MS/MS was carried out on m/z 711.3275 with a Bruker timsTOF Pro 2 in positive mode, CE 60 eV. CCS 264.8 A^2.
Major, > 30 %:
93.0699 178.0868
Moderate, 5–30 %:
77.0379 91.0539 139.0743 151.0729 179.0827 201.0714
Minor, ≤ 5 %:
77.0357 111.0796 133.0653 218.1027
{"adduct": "[2M+H]+", "formula": "C18H23F2NO4", "diagnostic_ions": "91.0539 = benzyl/tropylium, 77.0379 = phenyl", "smiles": "CCOc1cccc(CNC(=O)C2CC23CCOCC3)c1OC(F)F"}
